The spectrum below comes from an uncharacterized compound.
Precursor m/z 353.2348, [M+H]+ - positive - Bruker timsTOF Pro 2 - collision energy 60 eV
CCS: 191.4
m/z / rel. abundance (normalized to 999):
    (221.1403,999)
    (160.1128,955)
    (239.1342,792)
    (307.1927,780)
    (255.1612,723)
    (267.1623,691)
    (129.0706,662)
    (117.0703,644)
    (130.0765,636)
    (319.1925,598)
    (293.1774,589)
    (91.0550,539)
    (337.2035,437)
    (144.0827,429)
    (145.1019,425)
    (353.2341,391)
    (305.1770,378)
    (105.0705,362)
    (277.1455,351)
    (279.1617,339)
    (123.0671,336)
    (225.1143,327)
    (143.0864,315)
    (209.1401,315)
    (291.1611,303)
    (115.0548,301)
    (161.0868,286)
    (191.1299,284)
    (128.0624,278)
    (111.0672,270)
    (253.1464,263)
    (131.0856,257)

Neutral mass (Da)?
352.2263
State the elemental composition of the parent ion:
C21H29N4O+
Can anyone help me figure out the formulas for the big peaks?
307.1927 C19H23N4+; 221.1403 C11H17N4O+; 160.1128 C11H14N+
m/z 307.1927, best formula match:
C19H23N4+
m/z 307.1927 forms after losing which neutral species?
C2H6O
Indicative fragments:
91.0550 = benzyl/tropylium
Top-ranked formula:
C21H28N4O
Rings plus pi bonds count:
10
Notes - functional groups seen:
alcohol; aniline nitrogen; benzene ring; piperidine; pyrimidine
Compound:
{1-[6-(4,4-dimethyl-1,2,3,4-tetrahydroisoquinolin-2-yl)pyrimidin-4-yl]piperidin-2-yl}methanol
Canonical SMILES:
CC1(C)CN(c2cc(N3CCCCC3CO)ncn2)Cc2ccccc21
